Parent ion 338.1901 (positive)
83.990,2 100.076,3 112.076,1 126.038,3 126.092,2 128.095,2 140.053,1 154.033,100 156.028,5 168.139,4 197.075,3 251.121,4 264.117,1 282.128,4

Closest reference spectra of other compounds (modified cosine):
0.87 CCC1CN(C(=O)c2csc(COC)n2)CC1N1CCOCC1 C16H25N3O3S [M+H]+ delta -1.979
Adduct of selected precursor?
[M+H]+
Formula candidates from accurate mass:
C17H24F5N (-0.2 ppm), C15H21F2N7 (+0.5 ppm), C17H27N3O2S (+1.3 ppm), C12H28ClN7S (+3.8 ppm), C14H26ClF2N5 (-4.9 ppm); 28 CHNOPSFCl formulas within 10 ppm
What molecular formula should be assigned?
C17H27N3O2S
Deduce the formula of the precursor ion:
C17H28N3O2S+
Elucidated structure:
CCC1CN(C(=O)c2csc(C(C)C)n2)CC1N1CCOCC1
Instrument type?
Bruker timsTOF Pro 2
Collision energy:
40 eV
CCS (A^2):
180.7
